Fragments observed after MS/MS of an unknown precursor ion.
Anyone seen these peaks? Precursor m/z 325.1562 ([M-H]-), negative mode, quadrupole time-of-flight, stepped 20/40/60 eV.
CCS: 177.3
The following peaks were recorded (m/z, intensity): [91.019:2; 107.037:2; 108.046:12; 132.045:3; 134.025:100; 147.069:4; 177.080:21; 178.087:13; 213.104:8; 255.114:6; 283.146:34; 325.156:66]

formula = C19H22N2O3
smiles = CC(=O)Nc1cccc(COc2cccc(NC(=O)C(C)C)c2)c1
name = N-{3-[(3-acetamidophenyl)methoxy]phenyl}-2-methylpropanamide
